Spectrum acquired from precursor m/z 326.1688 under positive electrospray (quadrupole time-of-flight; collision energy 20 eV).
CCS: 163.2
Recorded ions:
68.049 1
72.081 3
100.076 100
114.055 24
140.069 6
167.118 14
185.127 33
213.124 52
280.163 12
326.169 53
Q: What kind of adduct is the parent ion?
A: [M+H]+
Q: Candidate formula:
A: C13H22F3N3O3
Q: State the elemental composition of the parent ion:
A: C13H23F3N3O3+
Q: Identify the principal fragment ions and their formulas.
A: 213.124 C10H17N2O3+; 185.127 C7H16F3N2+; 167.118 C9H15N2O+; 114.055 C5H8NO2+; 100.076 C5H10NO+
Q: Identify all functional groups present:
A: carboxylic acid; amide; secondary amine; tertiary amine; pyrrolidine; trifluoromethyl
Q: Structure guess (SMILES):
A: C(=O)(O)C1CCC(C(=O)N(CC)CCN(C)CC(F)(F)F)N1
